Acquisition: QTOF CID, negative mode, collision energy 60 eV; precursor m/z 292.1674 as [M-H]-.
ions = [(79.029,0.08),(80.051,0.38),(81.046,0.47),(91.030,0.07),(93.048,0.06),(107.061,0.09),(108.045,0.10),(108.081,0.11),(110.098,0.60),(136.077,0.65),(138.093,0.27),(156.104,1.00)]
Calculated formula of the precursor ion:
C15H22N3O3-
Molecular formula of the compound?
C15H23N3O3
Number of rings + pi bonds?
6
Compound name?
3-{1-[3-(1-methyl-1H-pyrazol-4-yl)propanoyl]piperidin-2-yl}propanoic acid
Give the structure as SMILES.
Cn1cc(CCC(=O)N2CCCCC2CCC(=O)O)cn1
